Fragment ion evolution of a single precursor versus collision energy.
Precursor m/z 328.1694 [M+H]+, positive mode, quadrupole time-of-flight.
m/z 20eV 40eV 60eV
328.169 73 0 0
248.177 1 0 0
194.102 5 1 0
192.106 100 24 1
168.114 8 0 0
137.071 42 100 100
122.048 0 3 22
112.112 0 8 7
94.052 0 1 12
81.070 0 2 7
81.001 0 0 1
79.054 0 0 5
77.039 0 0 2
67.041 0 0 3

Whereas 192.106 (C8H18NO2S+) is the most intense fragment under gentle conditions, 137.071 (C7H9N2O+) prevails under harsh ones.
formula	C15H25N3O3S
smiles	CC(C)c1cc(C(=O)N(C)C2CCCCC2S(C)(=O)=O)n[nH]1
